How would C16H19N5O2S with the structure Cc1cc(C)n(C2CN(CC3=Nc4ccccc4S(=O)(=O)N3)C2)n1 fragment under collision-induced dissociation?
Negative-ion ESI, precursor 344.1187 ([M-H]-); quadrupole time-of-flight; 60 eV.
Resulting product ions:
107.038 97
116.038 77 C7H4N2-
117.046 27 C7H5N2-
122.008 51 C6H4NS-
130.054 296 C8H6N2-
131.061 100 C8H7N2-
132.034 49
155.005 56
165.995 34 C7H4NO2S-
194.016 999
222.035 120 C9H8N3O2S-
